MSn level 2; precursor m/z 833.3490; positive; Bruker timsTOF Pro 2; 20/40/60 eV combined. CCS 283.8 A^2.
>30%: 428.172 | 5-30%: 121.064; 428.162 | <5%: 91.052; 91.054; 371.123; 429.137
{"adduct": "[2M+Na]+", "formula": "C22H23N5O3", "smiles": "CCCCn1c(=O)[nH]c(=O)c2c1nc(-c1ccccn1)n2Cc1ccccc1OC"}
